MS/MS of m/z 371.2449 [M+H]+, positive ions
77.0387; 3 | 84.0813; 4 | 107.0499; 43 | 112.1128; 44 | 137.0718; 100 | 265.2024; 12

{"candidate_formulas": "C16H33F3N4S (-0.5 ppm), C21H30N4O2 (+2.0 ppm), C21H38OS2 (+3.3 ppm), C14H35N4O5P (+8.4 ppm), C19H29F3N4 (+8.6 ppm); 36 CHNOPSFCl formulas within 10 ppm", "formula": "C21H30N4O2", "fragments": "265.2024 C14H25N4O+, 137.0718 C7H9N2O+, 112.1128 C7H14N+, 107.0499 C7H7O+, 84.0813 C5H10N+", "diagnostic_ions": "107.0499 = hydroxybenzyl, 77.0387 = phenyl", "smiles": "CCc1nn(C)cc1C(=O)N(Cc1ccc(O)cc1)CC1CCCN1CC", "instrument": "Bruker timsTOF Pro 2", "collision_energy": "40 eV", "ccs": "192.4"}
